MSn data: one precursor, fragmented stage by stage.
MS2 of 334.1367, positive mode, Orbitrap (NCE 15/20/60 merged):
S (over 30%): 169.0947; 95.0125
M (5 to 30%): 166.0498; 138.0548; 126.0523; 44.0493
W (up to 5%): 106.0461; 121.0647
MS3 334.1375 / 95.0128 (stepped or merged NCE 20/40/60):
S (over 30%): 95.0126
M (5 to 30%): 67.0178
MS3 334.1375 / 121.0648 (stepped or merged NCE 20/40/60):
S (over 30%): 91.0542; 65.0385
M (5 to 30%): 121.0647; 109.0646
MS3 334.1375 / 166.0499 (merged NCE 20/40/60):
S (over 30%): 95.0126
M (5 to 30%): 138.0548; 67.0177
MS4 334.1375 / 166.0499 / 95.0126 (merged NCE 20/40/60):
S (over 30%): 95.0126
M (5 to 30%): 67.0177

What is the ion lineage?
C14H19F3N3O3+, minus C9H16F3N3O gives C5H3O2+
C14H19F3N3O3+, minus C6H11F3N2 gives C8H8NO3+, minus C3H5NO gives C5H3O2+
Adduct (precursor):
[M+H]+
Formula:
C14H18F3N3O3
Molecular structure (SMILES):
CC(NC(=O)c1ccoc1)C(=O)N1CCN(CC(F)(F)F)CC1
